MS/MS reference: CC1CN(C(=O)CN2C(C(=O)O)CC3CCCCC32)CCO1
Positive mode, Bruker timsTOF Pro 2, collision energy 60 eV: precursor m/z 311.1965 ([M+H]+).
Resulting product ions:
picco 67.055: 53 <C5H7+>
picco 74.024: 19 <C2H4NO2+>
picco 77.039: 24 <C6H5+>
picco 79.055: 80 <C6H7+>
picco 81.070: 65 <C6H9+>
picco 88.040: 61 <C3H6NO2+>
picco 91.054: 49 <C7H7+>
picco 93.070: 24 <C7H9+>
picco 94.065: 18 <C6H8N+>
picco 95.085: 40 <C7H11+>
picco 102.092: 20 <C5H12NO+>
picco 107.086: 26 <C8H11+>
picco 108.081: 23 <C7H10N+>
picco 109.102: 70 <C8H13+>
picco 114.092: 34 <C6H12NO+>
picco 119.086: 23 <C9H11+>
picco 124.112: 15 <C8H14N+>
picco 136.112: 100 <C9H14N+>
picco 154.123: 31 <C9H16NO+>
picco 182.118: 34 <C10H16NO2+>
